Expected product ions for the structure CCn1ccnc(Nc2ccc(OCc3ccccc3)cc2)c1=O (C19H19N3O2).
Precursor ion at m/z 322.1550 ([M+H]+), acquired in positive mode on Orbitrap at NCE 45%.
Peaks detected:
peak 91.054 / 100
peak 174.066 / 7
peak 190.097 / 5
peak 202.061 / 7
peak 202.097 / 20
peak 203.105 / 21
peak 230.092 / 9
peak 231.100 / 19
